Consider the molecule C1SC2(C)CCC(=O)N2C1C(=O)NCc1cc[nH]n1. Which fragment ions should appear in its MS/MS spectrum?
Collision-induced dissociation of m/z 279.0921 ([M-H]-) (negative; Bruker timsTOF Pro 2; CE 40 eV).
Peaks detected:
strong (>30%): 122.0620 85.0410 165.0669
medium (5-30%): 96.0456 107.0360
weak (<5%): 81.0371 96.0557 94.0395
